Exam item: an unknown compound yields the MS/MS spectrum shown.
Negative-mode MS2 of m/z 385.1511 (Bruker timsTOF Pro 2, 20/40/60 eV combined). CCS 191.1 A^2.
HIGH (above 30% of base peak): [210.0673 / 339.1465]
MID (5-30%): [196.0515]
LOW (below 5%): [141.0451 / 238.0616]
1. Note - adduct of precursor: [M+HCOO]-
2. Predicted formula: C18H20N4O3
3. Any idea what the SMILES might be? O=C(CN1Cc2c(cnn2-c2ccccc2)C1=O)N1CCC(CO)C1
